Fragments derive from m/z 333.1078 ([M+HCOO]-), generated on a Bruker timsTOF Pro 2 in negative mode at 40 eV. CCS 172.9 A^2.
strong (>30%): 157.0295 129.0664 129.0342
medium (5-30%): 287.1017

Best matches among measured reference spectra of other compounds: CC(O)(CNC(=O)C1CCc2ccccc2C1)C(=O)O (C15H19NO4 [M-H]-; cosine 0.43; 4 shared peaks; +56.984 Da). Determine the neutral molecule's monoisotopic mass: 288.1110. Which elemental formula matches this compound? C15H16N2O4. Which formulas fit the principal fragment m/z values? 157.0295 C10H5O2-, 129.0664 C5H9N2O2-, 129.0342 C9H5O-. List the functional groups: amide; benzene ring; morpholine; furan. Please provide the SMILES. NC(=O)C1COCCN1C(=O)Cc1coc2ccccc12.
